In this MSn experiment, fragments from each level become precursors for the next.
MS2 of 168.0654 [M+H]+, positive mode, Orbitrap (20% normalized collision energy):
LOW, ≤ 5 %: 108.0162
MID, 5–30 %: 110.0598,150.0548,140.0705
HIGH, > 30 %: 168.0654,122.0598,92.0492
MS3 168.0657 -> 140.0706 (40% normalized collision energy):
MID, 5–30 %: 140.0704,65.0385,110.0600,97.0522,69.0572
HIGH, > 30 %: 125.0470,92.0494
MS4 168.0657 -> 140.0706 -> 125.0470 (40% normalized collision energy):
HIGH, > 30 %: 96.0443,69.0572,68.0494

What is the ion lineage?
C8H10NO3+ -(CO)-> C7H10NO2+ -(CH3)-> C6H7NO2+
formula: C8H9NO3
smiles: COc1cc(C)cnc1C(=O)O
